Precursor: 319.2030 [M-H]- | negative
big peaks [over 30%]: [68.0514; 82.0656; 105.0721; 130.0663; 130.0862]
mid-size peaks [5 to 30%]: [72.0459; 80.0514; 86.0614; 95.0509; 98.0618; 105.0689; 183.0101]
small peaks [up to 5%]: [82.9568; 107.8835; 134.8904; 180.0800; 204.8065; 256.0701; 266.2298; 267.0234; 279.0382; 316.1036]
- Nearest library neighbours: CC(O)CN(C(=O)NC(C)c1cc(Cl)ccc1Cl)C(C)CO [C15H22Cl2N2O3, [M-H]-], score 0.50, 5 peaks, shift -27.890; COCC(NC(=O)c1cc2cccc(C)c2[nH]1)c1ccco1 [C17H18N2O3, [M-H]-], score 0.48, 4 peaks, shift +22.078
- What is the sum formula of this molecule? C18H28N2O3
- What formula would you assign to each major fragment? 130.0663 C9H8N-, 105.0721 C8H9-, 82.0656 C5H8N-, 72.0459 C3H6NO-, 68.0514 C4H6N-
- Output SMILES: Cc1ccc2c(c1)C(NC(=O)N(CC(C)O)C(C)CO)CCC2
- Which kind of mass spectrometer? Bruker timsTOF Pro 2
- Collision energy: 60 eV
- CCS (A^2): 181.0
